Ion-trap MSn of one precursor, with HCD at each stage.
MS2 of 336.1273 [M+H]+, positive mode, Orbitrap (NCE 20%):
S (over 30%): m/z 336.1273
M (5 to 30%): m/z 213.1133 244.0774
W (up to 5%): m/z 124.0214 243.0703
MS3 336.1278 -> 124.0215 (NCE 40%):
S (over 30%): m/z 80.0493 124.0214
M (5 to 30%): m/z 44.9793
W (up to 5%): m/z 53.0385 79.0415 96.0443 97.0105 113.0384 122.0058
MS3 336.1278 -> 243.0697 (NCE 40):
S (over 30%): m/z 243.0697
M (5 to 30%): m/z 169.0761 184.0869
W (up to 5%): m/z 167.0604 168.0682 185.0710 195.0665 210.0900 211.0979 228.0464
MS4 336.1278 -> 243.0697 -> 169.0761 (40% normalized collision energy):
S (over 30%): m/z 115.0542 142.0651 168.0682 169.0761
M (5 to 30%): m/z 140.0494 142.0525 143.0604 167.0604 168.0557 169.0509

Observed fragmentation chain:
C18H18N5S+ -(C12H12N4)-> C6H6NS+
C18H18N5S+ -(C6H7N)-> C12H11N4S+
Formula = C18H17N5S
Smiles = c1[nH]c2ccccc2c1-c1nnc(SCc2cccnc2)n1CC
